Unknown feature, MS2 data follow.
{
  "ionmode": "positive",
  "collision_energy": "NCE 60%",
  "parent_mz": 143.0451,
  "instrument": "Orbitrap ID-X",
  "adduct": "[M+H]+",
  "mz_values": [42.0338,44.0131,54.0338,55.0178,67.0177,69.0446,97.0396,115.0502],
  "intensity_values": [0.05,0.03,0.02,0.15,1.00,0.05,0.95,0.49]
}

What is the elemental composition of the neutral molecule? C5H6N2O3. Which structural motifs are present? carboxylic acid; lactam. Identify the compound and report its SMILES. O=C(O)CC1=NNC(=O)C1.
